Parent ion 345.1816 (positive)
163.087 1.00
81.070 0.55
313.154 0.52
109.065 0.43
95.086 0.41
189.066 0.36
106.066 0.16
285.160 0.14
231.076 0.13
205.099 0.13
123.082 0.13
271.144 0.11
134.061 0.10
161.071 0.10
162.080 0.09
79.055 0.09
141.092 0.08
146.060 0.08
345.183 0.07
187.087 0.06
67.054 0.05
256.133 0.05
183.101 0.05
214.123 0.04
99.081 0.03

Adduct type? [M+H]+. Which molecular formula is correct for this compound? C19H24N2O4. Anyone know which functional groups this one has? ester, amide, lactam, methoxy, benzene ring. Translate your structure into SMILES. COC(=O)CC1(CC(=O)Nc2cccc3c2CN(C)C3=O)CCCC1. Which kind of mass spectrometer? Bruker timsTOF Pro 2. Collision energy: 40 eV. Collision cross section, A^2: 185.7.
